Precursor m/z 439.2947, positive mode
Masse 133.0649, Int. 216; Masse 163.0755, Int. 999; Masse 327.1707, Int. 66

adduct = [M+H]+
formula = C27H38N2O3
precursor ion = C27H39N2O3+
fragments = 327.1707 C19H23N2O3+, 163.0755 C10H11O2+, 133.0649 C9H9O+
class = Benzene and substituted derivatives / Benzoic acids and derivatives
smiles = CCCC(N(NC(=O)c1cccc(OC)c1CC)C(=O)c1cc(C)cc(C)c1)C(C)(C)C
name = Veledimex
instrument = Orbitrap ID-X
collision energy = 15% (normalized)
